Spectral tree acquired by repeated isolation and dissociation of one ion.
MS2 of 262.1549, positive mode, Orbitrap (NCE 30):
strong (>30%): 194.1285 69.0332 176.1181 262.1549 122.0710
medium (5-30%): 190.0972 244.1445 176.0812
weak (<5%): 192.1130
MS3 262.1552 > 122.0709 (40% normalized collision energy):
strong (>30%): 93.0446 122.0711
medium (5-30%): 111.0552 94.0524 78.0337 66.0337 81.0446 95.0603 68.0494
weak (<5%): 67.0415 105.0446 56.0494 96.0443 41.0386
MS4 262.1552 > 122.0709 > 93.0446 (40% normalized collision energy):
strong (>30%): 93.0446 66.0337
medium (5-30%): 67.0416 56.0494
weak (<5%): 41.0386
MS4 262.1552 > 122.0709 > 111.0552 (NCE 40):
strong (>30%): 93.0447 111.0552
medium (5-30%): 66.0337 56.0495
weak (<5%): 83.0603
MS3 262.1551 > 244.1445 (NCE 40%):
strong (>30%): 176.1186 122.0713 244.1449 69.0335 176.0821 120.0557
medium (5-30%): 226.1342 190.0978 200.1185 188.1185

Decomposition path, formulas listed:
C14H20N3O2+ -(C8H12O2)-> C6H8N3+ -(CH3N)-> C5H5N2+
C14H20N3O2+ -(H2O)-> C14H18N3O+
1. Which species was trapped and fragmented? [M+H]+
2. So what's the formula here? C14H19N3O2
3. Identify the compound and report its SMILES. O=C(Nc1cccnc1N1CCC(O)CC1)C1CC1
